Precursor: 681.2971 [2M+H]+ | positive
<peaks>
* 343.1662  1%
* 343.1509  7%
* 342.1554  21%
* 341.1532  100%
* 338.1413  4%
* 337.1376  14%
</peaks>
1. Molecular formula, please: C16H24N2O4S
2. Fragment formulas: 341.1532 C16H25N2O4S+
3. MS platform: Bruker timsTOF Pro 2
4. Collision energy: 20 eV
5. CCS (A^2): 255.7
